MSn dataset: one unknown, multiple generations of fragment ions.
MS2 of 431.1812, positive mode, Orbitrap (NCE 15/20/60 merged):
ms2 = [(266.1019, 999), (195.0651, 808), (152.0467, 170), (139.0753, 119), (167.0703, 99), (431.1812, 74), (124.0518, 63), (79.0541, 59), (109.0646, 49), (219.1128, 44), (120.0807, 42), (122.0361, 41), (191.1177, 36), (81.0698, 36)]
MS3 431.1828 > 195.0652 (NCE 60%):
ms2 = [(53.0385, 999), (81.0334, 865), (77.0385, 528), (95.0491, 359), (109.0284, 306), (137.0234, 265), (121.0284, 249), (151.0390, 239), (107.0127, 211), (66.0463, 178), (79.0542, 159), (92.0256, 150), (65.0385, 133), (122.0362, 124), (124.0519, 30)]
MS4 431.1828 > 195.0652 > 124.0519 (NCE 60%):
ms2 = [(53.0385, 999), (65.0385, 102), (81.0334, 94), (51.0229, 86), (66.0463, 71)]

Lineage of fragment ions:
C22H27N2O7+ -(C12H16N2O3)-> C10H11O4+ -(C3H3O2)-> C7H8O2+
adduct: [M+H]+
formula: C22H26N2O7
smiles: c1c(C(=O)NCCC(=O)NC(Cc2ccccc2)C(=O)O)cc(OC)c(OC)c1OC
